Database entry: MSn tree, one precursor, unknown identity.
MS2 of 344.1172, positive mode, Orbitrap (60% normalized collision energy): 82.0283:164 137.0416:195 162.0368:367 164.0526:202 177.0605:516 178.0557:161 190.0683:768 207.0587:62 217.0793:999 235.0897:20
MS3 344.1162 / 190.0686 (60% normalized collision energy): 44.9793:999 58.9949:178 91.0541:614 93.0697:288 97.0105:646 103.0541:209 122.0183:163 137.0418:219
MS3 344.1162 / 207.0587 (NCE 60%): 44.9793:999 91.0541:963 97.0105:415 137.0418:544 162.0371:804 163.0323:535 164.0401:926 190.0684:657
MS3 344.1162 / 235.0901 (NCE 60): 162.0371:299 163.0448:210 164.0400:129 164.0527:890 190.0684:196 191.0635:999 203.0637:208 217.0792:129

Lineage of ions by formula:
C16H18N5O2S+, minus C5H6N4O2 gives C11H12NS+
C16H18N5O2S+, minus C4H3N3O gives C12H15N2OS+
{"adduct": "[M+H]+", "formula": "C16H17N5O2S", "smiles": "Cc1ccc(C)c2sc(N3CC(OC(=O)c4cn(C)nn4)C3)nc12"}
